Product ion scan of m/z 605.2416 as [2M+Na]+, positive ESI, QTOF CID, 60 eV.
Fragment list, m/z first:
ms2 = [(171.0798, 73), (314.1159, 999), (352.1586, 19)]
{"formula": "C19H17NO2", "precursor_ion": "C38H34N2NaO4+", "fragments": "314.1159 C19H17NNaO2+, 171.0798 C12H11O+", "smiles": "COc1ccc2ccccc2c1CNC(=O)c1ccccc1", "name": "N-[(2-methoxynaphthalen-1-yl)methyl]benzamide"}
